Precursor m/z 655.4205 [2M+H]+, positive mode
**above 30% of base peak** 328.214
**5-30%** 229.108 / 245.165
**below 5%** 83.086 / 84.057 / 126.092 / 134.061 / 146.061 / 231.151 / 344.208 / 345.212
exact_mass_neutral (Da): 327.2059
State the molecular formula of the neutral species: C18H25N5O
Any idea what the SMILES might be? Cc1cc(C(=O)N2CCCC(C)C2)ccc1NCc1ncnn1C
Instrument: Bruker timsTOF Pro 2
Which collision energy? 20/40/60 eV combined
CCS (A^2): 251.0
